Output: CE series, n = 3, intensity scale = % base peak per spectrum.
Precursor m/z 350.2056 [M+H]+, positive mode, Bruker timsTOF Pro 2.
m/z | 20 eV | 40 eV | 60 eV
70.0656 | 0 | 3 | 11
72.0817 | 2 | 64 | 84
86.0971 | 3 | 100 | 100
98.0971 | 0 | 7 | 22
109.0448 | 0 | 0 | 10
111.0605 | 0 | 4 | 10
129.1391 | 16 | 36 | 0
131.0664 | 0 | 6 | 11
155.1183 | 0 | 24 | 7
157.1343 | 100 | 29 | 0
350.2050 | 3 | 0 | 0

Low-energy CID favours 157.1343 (C8H17N2O+), whereas high-energy CID favours 86.0971 (C5H12N+).
{"fragments": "157.1343 C8H17N2O+; 155.1183 C8H15N2O+; 131.0664 C7H9F2+; 129.1391 C7H17N2+; 111.0605 C7H8F+; 109.0448 C7H6F+; 98.0971 C6H12N+; 86.0971 C5H12N+", "formula": "C16H26F3N3O2", "smiles": "CCCN1CCCN(C(=O)NC2CCCC(C(F)(F)F)C2)CC1=O"}
